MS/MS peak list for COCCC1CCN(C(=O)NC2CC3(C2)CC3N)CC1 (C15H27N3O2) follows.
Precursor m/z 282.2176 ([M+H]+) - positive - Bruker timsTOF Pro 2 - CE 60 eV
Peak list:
high, over 30%: m/z 77.039	79.055	81.070	91.055	93.070	95.086	96.082	112.113
